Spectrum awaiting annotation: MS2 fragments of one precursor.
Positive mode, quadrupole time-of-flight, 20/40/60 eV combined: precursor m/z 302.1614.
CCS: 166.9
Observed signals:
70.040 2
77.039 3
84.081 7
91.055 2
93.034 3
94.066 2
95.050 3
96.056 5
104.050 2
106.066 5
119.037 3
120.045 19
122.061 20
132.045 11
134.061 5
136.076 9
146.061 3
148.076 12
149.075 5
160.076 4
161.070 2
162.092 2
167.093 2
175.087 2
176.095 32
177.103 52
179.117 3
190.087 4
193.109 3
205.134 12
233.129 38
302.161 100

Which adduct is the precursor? [M+H]+. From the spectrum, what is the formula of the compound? C15H19N5O2. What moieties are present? amide; phenol; aniline nitrogen; benzene ring; piperazine. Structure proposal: CC(C(=O)N1CCN(c2ccccc2O)CC1)n1cncn1.
